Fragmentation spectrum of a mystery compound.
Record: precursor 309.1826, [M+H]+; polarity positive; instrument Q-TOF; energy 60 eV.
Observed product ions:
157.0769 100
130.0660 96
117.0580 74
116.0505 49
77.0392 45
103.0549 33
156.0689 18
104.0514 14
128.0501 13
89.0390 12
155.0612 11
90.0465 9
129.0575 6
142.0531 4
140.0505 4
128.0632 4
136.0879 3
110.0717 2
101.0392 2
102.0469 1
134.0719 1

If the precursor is [M+H]+, then M = 309.1826 - 1.0073 = 308.1753 Da.
How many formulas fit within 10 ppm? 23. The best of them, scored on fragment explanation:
C17H20N6 +1.2 ppm, 97%
C14H21FN6O -2.5 ppm, 97%
C14H24N6S -9.7 ppm, 94%
Tie-break: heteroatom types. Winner C17H20N6 (+1.2 ppm, RDBE 11); runner-up C14H21FN6O needs more element kinds.
Product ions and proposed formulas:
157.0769 C10H9N2+, loss of C7H12N4
156.0689 C10H8N2+, loss of C7H13N4
155.0612 C10H7N2+, loss of C7H14N4
142.0531 C9H6N2+, loss of C8H15N4
140.0505 C10H6N+, loss of C7H15N5
128.0501 C9H6N+, loss of C8H15N5
77.0392 C6H5+, loss of C11H16N6; phenyl
Matched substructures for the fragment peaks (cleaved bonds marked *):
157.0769 *Cc1ccn(-c2ccccc2)n1
156.0689 *Cc1ccn(-c2ccccc2)n1
155.0612 *Cc1ccn(-c2ccccc2)n1
142.0531 *c1ccn(-c2ccccc2)n1
The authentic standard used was 2-methyl-N-[(1-phenyl-1H-pyrazol-3-yl)methyl]-5H,6H,7H,8H-[1,2,4]triazolo[1,5-a]pyridin-6-amine, C17H20N6, SMILES Cc1nc2n(n1)CC(NCc1ccn(-c3ccccc3)n1)CC2.
